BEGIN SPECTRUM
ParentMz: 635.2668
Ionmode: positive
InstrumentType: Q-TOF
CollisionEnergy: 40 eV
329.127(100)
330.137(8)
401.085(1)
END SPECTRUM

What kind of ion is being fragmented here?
[2M+Na]+
Neutral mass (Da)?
306.1380
Give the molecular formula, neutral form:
C16H19FN2O3
Annotated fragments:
329.127 C16H19FN2NaO3+
